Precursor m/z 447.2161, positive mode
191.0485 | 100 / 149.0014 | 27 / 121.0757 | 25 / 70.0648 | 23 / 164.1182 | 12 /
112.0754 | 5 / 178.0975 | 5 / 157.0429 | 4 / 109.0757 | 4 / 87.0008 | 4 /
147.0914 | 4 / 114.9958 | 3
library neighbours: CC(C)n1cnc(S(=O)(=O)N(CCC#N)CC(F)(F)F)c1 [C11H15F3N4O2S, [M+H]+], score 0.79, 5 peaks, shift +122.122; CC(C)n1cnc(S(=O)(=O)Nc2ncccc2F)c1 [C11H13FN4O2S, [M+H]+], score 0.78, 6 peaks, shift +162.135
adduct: [M+H]+
candidate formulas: C28H30O5 (-1.1 ppm), C29H31FOS (+1.9 ppm), C21H27FN6O4 (+2.3 ppm), C21H30N6O3S (-2.7 ppm), C16H33F2N4O6P (-3.9 ppm); 85 CHNOPSFCl formulas within 5 ppm
formula: C21H30N6O3S
precursor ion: C21H31N6O3S+
fragments: 191.0485 C6H11N2O3S+, 178.0975 C9H12N3O+, 164.1182 C9H14N3+, 157.0429 C6H9N2OS+, 121.0757 C7H9N2+, 112.0754 C6H10NO+, 109.0757 C6H9N2+, 70.0648 C4H8N+
rdbe: 10
groups: amide, sulfonamide, pyridine, piperidine, piperazine, imidazole
name: 1-(1-{[1-(PROPAN-2-YL)-1H-IMIDAZOL-4-YL]SULFONYL}PIPERIDINE-3-CARBONYL)-4-(PYRIDIN-2-YL)PIPERAZINE
smiles: C1CC(C(=O)N2CCN(c3ccccn3)CC2)CN(S(=O)(=O)c2cn(C(C)C)cn2)C1
instrument: Orbitrap ID-X
collision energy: NCE 60
